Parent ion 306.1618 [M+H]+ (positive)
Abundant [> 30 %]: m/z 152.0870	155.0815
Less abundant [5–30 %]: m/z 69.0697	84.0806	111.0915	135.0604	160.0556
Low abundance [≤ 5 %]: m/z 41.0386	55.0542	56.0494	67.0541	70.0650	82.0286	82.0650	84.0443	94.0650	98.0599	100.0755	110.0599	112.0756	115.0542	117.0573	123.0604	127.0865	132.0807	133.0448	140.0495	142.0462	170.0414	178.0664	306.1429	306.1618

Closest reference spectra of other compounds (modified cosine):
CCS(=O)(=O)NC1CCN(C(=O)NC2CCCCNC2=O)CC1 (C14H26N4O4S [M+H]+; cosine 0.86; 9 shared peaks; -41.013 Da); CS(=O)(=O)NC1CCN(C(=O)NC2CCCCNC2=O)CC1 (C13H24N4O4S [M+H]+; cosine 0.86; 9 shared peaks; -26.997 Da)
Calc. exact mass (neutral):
305.1540
Formula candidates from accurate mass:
C8H22ClF2N7O (+0.9 ppm), C16H20FN3O2 (+1.9 ppm), C13H21F2N3O3 (-1.9 ppm), C14H25FNO3P (-3.6 ppm), C15H25ClFNO2 (-4.1 ppm); 12 CHNOPSFCl formulas within 5 ppm
Molecular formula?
C16H20FN3O2
Which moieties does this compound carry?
lactam; urea; benzene ring; aryl fluoride
Which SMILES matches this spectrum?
C1(NC(=O)N2CCc3c(F)cccc3C2)CCCCNC1=O
Which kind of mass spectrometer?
Orbitrap ID-X
CE:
NCE 20/30/60 merged
